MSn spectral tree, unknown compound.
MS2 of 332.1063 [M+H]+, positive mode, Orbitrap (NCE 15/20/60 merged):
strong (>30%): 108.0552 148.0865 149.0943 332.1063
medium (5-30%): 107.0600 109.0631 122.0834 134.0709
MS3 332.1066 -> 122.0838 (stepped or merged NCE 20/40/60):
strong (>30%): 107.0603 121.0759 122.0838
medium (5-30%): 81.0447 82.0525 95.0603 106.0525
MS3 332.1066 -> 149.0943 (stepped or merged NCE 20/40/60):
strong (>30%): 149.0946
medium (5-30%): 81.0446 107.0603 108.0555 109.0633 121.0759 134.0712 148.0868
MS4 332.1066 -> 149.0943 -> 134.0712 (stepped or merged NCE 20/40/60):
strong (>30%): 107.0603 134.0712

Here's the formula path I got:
C16H18N3O3S+ -(C9H8NO3S)-> C7H10N2+
C16H18N3O3S+ -(C8H7O3S)-> C8H11N3+ -(CH3)-> C7H8N3+
Q: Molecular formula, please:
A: C16H17N3O3S
Q: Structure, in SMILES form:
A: C1OCc2ccc(S(=O)(=O)Nc3cnc(CC4CC4)nc3)cc21
